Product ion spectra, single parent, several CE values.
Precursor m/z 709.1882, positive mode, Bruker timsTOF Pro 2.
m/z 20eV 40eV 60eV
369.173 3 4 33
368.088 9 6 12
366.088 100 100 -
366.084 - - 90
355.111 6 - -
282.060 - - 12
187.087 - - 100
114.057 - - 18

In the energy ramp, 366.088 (C17H17N3NaO3S+) starts as the base peak and 187.087 (C11H11N2O+) ends as it.
Adduct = [2M+Na]+
Fragments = 366.088 C17H17N3NaO3S+, 187.087 C11H11N2O+
Formula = C17H17N3O3S
Smiles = O=C(NCCS(=O)(=O)Nc1ccccc1)c1cccc2cc[nH]c12
